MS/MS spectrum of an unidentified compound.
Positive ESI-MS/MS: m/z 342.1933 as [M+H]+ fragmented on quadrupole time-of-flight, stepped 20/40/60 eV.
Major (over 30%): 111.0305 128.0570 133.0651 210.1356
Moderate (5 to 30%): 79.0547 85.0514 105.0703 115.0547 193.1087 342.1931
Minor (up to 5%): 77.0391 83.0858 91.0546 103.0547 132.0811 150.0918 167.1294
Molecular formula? C18H23N5O2
Deduced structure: O=C(Nc1ncn(C2CCCCC2)n1)NC1c2ccccc2CC1O
